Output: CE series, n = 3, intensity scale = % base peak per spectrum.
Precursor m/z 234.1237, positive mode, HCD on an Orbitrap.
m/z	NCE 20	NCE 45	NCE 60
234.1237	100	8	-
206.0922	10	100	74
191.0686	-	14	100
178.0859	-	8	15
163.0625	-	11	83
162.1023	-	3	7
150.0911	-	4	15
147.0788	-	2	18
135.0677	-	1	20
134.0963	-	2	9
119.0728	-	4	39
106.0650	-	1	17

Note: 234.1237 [C12H16N3O2+] is the top peak at low CE, replaced by 191.0686 [C9H9N3O2+] once the energy is high.
What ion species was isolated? [M+H]+. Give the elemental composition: C12H15N3O2. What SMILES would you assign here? CCc1cc(C(=O)O)c2c(C)nn(CC)c2n1.
